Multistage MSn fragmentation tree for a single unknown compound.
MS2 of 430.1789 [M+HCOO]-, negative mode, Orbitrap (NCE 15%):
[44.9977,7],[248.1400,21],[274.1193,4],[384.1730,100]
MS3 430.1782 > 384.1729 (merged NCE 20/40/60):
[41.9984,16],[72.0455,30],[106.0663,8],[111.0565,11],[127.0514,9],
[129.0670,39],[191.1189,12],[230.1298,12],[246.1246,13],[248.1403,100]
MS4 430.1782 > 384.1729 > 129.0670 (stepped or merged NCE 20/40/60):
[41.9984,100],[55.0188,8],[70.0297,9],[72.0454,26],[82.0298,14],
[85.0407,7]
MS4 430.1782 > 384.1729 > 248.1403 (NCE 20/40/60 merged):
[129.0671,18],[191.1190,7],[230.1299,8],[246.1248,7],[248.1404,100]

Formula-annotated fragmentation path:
C22H25FN3O5- -(CH2O2)-> C21H23FN3O3- -(C16H14FNO)-> C5H9N2O2-
C22H25FN3O5- -(CH2O2)-> C21H23FN3O3- -(C8H5FO)-> C13H18N3O2-
{"formula": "C21H24FN3O3", "smiles": "CCc1cnccc1CNC(=O)C1CC(O)CN1C(=O)Cc1ccccc1F"}
